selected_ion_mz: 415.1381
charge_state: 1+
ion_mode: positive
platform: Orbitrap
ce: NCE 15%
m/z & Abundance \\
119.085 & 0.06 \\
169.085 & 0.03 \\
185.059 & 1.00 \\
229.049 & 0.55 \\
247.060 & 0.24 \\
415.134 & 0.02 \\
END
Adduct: [M+H]+. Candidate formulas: C22H22O8 (-1.6 ppm), C18H27ClN4OS2 (-1.6 ppm), C26H20ClFN2 (+2.2 ppm), C11H23F4N4O6P (+4.1 ppm), C26H22O3S (+4.5 ppm); 102 CHNOPSFCl formulas within 5 ppm. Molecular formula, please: C22H22O8. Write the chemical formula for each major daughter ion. 247.060 C13H11O5+, 229.049 C13H9O4+, 185.059 C12H9O2+, 169.085 C9H13O3+. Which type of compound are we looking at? Lignan lactones / Podophyllotoxins. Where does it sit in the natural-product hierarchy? Shikimates and Phenylpropanoids; Lignans. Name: (-)-epipodophyllotoxin. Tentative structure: OC1c2cc3c(cc2C(c2cc(OC)c(OC)c(OC)c2)C2C(=O)OCC12)OCO3.
